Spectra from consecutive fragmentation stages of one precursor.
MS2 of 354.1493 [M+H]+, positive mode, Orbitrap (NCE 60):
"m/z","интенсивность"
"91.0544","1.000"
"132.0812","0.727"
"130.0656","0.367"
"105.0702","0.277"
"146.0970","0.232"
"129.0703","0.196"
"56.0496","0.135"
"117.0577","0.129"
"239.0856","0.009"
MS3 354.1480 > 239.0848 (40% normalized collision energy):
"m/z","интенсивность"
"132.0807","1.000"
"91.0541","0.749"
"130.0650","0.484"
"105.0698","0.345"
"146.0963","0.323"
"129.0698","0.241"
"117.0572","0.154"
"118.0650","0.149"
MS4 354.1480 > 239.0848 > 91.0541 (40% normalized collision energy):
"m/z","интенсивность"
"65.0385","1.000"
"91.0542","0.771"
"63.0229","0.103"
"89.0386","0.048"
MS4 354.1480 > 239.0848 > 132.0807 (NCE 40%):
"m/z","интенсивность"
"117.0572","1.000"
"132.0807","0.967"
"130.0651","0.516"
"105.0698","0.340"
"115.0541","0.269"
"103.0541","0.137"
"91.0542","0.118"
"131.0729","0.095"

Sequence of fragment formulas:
C16H24N3O4S+ -(C5H9NO2)-> C11H15N2O2S+ -(C4H8N2O2S)-> C7H7+
C16H24N3O4S+ -(C5H9NO2)-> C11H15N2O2S+ -(C2H5NO2S)-> C9H10N+
- Which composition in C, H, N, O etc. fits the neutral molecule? C16H23N3O4S
- Connectivity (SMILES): C1(Cc2ccccc2)C(=O)NCCCN1S(=O)(=O)N1CCOCC1
- What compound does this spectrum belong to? 3-benzyl-4-(morpholine-4-sulfonyl)-1,4-diazepan-2-one
